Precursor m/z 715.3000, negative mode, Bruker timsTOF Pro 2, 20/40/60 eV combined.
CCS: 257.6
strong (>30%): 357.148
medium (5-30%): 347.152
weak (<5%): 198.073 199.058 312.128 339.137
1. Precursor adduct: [2M-H]-
2. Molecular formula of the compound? C20H18N6O
3. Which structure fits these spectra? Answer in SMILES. Cc1c[nH]c(-c2ccccc2NC(=O)c2ccc(-n3cncn3)c(C)c2)n1
